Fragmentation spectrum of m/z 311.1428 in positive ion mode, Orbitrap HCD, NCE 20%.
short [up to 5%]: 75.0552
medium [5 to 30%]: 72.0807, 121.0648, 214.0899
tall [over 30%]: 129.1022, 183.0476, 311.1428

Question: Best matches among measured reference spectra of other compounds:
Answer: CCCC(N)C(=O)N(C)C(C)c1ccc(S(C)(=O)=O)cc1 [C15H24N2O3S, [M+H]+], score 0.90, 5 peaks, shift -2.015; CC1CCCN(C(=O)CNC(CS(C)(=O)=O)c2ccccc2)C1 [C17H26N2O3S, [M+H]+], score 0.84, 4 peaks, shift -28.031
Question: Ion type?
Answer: [M+H]+
Question: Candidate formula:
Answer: C15H22N2O3S
Question: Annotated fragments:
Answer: 214.0899 C10H16NO2S+; 183.0476 C9H11O2S+; 129.1022 C6H13N2O+; 75.0552 C2H7N2O+; 72.0807 C4H10N+
Question: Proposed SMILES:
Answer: C1(NC(=O)N(C)C(C)c2ccc(S(C)(=O)=O)cc2)CCC1
